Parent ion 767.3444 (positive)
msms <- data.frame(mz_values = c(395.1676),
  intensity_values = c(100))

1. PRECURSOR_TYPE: [2M+Na]+
2. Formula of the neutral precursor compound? C17H23F3N4O2
3. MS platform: Bruker timsTOF Pro 2
4. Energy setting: stepped 20/40/60 eV
5. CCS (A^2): 276.9
